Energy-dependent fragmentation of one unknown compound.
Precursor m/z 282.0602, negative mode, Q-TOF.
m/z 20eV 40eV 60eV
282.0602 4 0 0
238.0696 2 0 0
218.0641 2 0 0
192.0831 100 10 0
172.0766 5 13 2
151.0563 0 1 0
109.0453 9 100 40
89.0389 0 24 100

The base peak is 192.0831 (C11H11FNO-) when the collision energy is low and 89.0389 (C7H5-) when it is high.
adduct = [M-H]-
formula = C13H14FNO3S
smiles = c1(C)ccc(F)c(C(=O)NC2(C(=O)O)CCSC2)c1
